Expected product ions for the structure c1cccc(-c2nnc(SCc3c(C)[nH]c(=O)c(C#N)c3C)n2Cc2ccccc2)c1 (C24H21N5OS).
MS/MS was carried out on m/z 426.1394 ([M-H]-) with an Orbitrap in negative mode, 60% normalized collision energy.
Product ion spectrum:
#mz;relative abundance
57.9750;44
147.0135;41
175.0194;100
234.1017;12
266.0733;7
